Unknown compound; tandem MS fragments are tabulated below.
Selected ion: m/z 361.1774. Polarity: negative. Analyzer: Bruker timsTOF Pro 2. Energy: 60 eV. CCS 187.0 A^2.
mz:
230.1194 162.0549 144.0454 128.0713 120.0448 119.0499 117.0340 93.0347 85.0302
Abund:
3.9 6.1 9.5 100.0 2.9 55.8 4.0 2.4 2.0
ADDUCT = [M-H]-
FORMULA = C19H26N2O5
SMILES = CCOc1ccccc1C(CC(=O)N1CCC(C)(C(=O)O)C1)NC(C)=O
